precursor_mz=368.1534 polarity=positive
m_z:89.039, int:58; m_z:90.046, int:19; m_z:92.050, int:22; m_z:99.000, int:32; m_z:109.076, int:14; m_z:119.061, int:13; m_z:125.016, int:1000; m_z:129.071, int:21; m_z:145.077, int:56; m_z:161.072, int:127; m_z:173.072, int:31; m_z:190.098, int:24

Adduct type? [M+H]+. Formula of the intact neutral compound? C21H22ClN3O. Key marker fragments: 125.016 = chlorobenzyl. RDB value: 12. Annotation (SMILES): Cc1cccn2c(=O)cc(CNC(c3ccc(Cl)cc3)C3CCC3)nc12. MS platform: Bruker timsTOF Pro 2. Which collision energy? 60 eV. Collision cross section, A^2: 182.1.
